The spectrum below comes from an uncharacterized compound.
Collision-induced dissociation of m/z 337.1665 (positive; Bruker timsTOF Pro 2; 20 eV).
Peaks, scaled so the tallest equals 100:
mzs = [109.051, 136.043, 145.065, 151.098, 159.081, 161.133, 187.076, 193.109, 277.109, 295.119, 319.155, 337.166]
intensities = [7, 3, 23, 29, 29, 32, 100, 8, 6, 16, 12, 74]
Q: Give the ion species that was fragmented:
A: [M+H]+
Q: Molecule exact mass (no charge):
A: 336.1586
Q: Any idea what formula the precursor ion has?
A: C19H21N4O2+
Q: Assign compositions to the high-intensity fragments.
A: 187.076 C12H11O2+, 159.081 C11H11O+, 151.098 C7H11N4+
Q: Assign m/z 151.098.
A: C7H11N4+
Q: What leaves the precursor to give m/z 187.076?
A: C7H10N4
Q: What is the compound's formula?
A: C19H20N4O2
Q: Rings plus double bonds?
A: 12
Q: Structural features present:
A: amide; nitrile; benzene ring; pyrazole
Q: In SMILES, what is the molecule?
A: CC(C)n1cc(C#N)c(NC(=O)C2CC23CCOc2ccccc23)n1
